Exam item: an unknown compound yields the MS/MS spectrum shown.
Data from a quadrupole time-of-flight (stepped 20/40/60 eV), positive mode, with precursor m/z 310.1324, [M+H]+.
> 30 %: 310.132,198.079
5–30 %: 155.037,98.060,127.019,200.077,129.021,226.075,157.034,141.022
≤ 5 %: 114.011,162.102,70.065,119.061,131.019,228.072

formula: C15H20ClN3O2
smiles: O=C(N1CCN(c2ccncc2Cl)CC1)C1(O)CCCC1
name: 1-[4-(3-chloropyridin-4-yl)piperazine-1-carbonyl]cyclopentan-1-ol
